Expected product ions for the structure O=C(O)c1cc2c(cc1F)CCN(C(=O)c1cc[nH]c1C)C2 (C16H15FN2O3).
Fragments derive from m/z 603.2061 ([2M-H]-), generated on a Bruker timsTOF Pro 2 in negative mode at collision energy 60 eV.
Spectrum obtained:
big peaks [above 30% of base peak]:
257.1100 [C15H14FN2O-]
mid-size peaks [5-30%]:
80.0508 [C5H6N-] 237.1034 [C15H13N2O-]
small peaks [below 5%]:
135.0564 [C7H7N2O-]
CCS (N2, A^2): 233.6
